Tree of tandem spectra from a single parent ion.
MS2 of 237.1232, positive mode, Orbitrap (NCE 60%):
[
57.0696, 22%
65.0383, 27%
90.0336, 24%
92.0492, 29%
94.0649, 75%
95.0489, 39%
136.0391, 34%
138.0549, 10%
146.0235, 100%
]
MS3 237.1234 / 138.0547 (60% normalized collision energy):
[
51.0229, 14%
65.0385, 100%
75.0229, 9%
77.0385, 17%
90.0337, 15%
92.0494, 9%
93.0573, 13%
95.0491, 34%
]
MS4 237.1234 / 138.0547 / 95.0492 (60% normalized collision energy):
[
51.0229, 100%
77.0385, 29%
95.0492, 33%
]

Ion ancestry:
C12H17N2O3+, minus C5H9NO gives C7H8NO2+, minus CHNO gives C6H7O+
Which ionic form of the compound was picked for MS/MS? [M+H]+. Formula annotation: C12H16N2O3. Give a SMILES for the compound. c1ccc(C(=O)O)cc1NC(=O)NC(C)(C)C.
